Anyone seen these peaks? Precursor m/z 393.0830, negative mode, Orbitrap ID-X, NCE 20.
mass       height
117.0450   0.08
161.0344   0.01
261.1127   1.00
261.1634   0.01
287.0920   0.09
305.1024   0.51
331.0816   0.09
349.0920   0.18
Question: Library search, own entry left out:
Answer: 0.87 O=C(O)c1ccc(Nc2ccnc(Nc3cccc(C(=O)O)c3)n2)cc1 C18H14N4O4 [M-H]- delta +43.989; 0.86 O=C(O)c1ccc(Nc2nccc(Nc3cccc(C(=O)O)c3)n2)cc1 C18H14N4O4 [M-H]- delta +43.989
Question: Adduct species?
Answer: [M-H]-
Question: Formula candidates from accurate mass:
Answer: C19H14N4O6 (-2.7 ppm), C10H21F2N4O6PS (+3.9 ppm), C11H15FN6O9 (+4.6 ppm); 98 CHNOPSFCl formulas within 5 ppm
Question: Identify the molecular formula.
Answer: C19H14N4O6
Question: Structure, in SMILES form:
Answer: O=C(O)c1cc(Nc2ccccc2C(=O)O)nc(Nc2ccccc2C(=O)O)n1
